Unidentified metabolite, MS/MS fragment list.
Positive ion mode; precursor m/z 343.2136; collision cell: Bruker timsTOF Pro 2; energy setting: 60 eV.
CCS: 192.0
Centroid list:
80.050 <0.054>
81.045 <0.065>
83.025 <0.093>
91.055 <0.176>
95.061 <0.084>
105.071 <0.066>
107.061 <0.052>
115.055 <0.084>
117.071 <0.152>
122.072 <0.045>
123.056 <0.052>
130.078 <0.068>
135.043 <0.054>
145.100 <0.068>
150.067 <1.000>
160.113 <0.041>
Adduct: [M+H]+
Formula: C19H26N4O2
Smiles: COCCc1cc(NC(=O)N2CCC(c3ccccc3)C2C)n(C)n1
Name: N-[3-(2-methoxyethyl)-1-methyl-1H-pyrazol-5-yl]-2-methyl-3-phenylpyrrolidine-1-carboxamide
